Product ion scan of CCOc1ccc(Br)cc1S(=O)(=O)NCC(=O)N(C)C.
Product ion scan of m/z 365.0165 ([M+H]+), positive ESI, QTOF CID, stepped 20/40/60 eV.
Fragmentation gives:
142.9496; 19
165.0336; 100
190.9171; 18
218.9119; 25
365.0165; 17
